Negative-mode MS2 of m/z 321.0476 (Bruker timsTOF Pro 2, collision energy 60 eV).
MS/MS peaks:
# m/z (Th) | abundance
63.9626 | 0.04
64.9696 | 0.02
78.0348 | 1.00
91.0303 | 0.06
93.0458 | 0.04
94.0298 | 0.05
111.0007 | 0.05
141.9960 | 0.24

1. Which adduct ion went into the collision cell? [M-H]-
2. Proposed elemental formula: C15H15ClN2O2S
3. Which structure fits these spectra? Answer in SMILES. O=S(=O)(NC(c1ccc(Cl)cc1)C1CC1)c1cccnc1
4. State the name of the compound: N-[(4-chlorophenyl)(cyclopropyl)methyl]pyridine-3-sulfonamide
